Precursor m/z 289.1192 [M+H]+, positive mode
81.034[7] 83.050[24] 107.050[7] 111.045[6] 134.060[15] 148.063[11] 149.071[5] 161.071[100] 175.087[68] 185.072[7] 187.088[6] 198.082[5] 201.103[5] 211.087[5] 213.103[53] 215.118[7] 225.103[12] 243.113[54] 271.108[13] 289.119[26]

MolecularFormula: C15H16N2O4
Neutral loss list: CH2O2 (formic acid (or H2O + CO)) to 243.113
Structure, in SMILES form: Cc1cccc2nc(N3CC4COCC4(C(=O)O)C3)oc12
Which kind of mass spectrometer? Bruker timsTOF Pro 2
Which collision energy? 40 eV
